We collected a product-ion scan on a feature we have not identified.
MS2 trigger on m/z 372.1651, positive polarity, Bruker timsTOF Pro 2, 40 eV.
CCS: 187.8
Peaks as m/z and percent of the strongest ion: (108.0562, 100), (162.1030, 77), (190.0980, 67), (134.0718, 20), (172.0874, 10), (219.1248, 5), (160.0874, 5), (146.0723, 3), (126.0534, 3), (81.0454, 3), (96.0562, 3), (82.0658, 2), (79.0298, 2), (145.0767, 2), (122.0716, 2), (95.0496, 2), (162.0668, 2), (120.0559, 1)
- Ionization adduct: [M+H]+
- Theoretical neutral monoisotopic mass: 371.1569
- Parent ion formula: C16H21F3N5O2+
- Which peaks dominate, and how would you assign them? 190.0980 C10H12N3O+; 172.0874 C10H10N3+; 162.1030 C9H12N3+; 160.0874 C9H10N3+; 134.0718 C7H8N3+
- Which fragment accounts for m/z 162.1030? C9H12N3+
- Interpret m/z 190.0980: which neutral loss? C6H9F3N2O
- Proposed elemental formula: C16H20F3N5O2
- Degree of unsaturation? 8
- Groups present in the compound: amide; lactam; aniline nitrogen; piperidine; trifluoromethyl
- Suggested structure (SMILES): O=C1CN(C(=O)C2CCN(c3cnccn3)CC2)CN1CCC(F)(F)F
- Compound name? 1-[1-(pyrazin-2-yl)piperidine-4-carbonyl]-3-(3,3,3-trifluoropropyl)imidazolidin-4-one
